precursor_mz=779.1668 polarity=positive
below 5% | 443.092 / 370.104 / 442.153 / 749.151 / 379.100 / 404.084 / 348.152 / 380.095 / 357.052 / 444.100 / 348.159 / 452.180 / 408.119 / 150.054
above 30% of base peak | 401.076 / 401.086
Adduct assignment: [2M+Na]+. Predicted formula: C17H18N2O6S. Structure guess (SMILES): O(CC(N)=O)C(=O)c1ccc(S(=O)(=O)N(C)c2ccccc2OC)cc1. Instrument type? Bruker timsTOF Pro 2. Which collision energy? 20 eV.
